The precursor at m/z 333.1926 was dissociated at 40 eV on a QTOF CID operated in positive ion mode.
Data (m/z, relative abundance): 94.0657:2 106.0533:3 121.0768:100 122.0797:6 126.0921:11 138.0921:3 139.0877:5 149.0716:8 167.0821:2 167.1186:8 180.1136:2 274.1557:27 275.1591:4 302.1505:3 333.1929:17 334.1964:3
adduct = [M+H]+
neutral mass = 332.1848
precursor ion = C17H25N4O3+
formula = C17H24N4O3
rdbe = 8
name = (3aR,7aR)-2-[4-(dimethylamino)pyridine-2-carbonyl]-N-methyl-octahydropyrano[3,4-c]pyrrole-7a-carboxamide
smiles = CNC(=O)C12CCOCC1CN(C(=O)c1cc(N(C)C)ccn1)C2
